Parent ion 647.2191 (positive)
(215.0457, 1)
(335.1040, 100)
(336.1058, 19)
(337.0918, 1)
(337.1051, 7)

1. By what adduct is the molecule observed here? [2M+Na]+
2. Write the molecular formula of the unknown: C14H20N2O4S
3. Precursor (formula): C28H40N4NaO8S2+
4. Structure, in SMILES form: CS(=O)(=O)N1CCCC1C(=O)NC1CCCc2occc21
5. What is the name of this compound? 1-methanesulfonyl-N-(4,5,6,7-tetrahydro-1-benzofuran-4-yl)pyrrolidine-2-carboxamide
6. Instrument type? Bruker timsTOF Pro 2
7. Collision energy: stepped 20/40/60 eV
8. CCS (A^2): 241.5
